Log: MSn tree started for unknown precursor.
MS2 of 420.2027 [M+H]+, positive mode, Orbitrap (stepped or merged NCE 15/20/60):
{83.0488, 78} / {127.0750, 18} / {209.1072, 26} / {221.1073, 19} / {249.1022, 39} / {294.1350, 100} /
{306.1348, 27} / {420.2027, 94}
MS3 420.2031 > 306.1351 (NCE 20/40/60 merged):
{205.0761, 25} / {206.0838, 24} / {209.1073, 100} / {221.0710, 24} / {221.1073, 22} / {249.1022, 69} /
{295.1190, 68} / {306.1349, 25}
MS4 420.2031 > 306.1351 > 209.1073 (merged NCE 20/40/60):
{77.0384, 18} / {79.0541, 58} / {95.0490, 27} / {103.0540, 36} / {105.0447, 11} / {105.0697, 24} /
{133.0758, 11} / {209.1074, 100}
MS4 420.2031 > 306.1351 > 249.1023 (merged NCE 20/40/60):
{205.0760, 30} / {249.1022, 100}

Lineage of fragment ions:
C23H26N5O3+ -(C6H10O2)-> C17H16N5O+
1. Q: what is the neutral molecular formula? C23H25N5O3
2. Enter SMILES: c1cc(-n2nnc(C(=O)N3CCC4(CC3)OCCO4)c2-c2cccnc2)ccc1CC
